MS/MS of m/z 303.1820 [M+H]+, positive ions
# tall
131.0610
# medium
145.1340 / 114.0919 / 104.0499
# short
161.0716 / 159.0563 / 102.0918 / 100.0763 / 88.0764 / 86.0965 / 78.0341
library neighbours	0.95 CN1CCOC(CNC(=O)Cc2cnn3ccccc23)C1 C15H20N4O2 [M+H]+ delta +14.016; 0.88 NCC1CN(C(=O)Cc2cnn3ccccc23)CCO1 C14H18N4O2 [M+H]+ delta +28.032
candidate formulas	C16H22N4O2 (+1.5 ppm), C11H22F4N4O (+5.8 ppm), C10H24F2N4O4 (-6.1 ppm), C9H19FN10O (+6.6 ppm); 16 CHNOPSFCl formulas within 10 ppm
formula	C16H22N4O2
fragments	145.1340 C7H17N2O+, 131.0610 C8H7N2+, 114.0919 C6H12NO+
groups	amide, tertiary amine, pyridine, morpholine, pyrazole
name	N-methyl-N-[(4-methylmorpholin-2-yl)methyl]-2-{pyrazolo[1,5-a]pyridin-3-yl}acetamide
smiles	c1(CC(=O)N(C)CC2CN(C)CCO2)cnn2ccccc12
instrument	Bruker timsTOF Pro 2
collision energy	40 eV
ccs	165.6
